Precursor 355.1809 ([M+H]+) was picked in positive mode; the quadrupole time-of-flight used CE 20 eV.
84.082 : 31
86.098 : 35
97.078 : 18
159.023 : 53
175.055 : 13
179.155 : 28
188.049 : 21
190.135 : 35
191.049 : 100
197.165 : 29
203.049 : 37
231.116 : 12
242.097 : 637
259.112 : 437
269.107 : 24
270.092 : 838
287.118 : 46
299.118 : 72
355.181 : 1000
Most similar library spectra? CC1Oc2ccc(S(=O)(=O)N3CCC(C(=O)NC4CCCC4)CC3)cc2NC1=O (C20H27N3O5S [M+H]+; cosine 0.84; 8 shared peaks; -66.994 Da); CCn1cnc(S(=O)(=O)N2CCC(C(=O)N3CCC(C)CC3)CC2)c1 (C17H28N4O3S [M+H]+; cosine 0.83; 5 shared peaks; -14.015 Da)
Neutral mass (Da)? 354.1726
Write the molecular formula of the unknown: C16H26N4O3S
Inferred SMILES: C1(C(=O)N2CCC2CC)CCCN(S(=O)(=O)c2c(C)n[nH]c2C)C1
